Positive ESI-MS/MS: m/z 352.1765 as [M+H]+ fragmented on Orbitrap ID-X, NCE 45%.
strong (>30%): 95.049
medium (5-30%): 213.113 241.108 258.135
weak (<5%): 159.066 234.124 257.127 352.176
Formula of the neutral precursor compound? C19H21N5O2
Compound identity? N-[(5-METHYLFURAN-2-YL)METHYL]-1-{PYRIDO[2,3-B]PYRAZIN-7-YL}PIPERIDINE-4-CARBOXAMIDE
Canonical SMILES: Cc1ccc(CNC(=O)C2CCN(c3cnc4nccnc4c3)CC2)o1
